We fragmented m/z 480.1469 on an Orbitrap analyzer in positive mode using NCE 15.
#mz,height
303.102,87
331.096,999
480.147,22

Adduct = [M+H]+
Formula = C26H25NO6S
Class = Organoheterocyclic compounds > Benzofurans
Name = EiM07-29218
Smiles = CSCCC(NC(=O)Cc1c(C)c2cc3c(-c4ccc(C)cc4)coc3cc2oc1=O)C(=O)O
